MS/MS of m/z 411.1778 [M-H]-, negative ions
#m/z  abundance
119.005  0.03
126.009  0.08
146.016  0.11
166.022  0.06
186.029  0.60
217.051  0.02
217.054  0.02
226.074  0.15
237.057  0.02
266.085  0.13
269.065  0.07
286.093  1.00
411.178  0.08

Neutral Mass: 412.1835
Candidate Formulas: C15H24F4N6O3 (+1.2 ppm), C18H23F3N6O2 (+3.9 ppm), C23H26ClFN4 (+5.0 ppm), C25H29FO2S (-5.2 ppm); 123 CHNOPSFCl formulas within 10 ppm
Formula: C18H23F3N6O2
Rdbe: 9
Smiles: C(F)(F)(F)c1ccc2nnc(CNC(=O)CCNC(=O)NC3CCCCC3)n2c1
Instrument: Bruker timsTOF Pro 2
Collision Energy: stepped 20/40/60 eV
Ccs: 191.7
